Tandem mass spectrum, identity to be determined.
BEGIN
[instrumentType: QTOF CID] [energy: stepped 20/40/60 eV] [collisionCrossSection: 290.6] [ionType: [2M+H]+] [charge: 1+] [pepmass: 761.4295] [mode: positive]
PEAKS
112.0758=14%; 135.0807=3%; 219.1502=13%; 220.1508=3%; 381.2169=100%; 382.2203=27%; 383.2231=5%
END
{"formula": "C23H28N2O3", "smiles": "c1cc(CC(=O)N2CCC(C(=O)NCc3ccccc3)CC2)ccc1OCC"}
